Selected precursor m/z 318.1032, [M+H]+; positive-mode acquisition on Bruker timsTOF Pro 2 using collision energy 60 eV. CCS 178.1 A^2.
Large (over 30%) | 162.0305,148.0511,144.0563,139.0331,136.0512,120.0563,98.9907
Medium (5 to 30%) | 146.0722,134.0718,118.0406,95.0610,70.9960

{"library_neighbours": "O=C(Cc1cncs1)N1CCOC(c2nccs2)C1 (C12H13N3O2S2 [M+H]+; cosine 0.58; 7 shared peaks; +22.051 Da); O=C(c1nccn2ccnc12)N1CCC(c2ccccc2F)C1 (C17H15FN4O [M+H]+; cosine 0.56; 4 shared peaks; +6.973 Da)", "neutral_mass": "317.0946", "formula": "C14H15N5O2S", "fragments": "162.0305 C7H4N3O2+; 148.0511 C7H6N3O+; 144.0563 C8H6N3+; 136.0512 C6H6N3O+; 120.0563 C6H6N3+", "smiles": "Cc1nnsc1C(=O)N1CC(C)(C)C(=O)Nc2ccncc21"}
